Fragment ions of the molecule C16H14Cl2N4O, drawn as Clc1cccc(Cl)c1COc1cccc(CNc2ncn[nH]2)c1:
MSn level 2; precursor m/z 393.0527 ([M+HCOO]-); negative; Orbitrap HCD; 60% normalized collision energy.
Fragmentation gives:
above 30% of base peak:
44.9977,82.0279 [C2H2N4-],187.0616
5-30%:
188.0694
below 5%:
66.0092 [C2N3-],83.0357 [C2H3N4-],95.0357 [C3H3N4-],198.9828,201.0772 [C10H9N4O-]
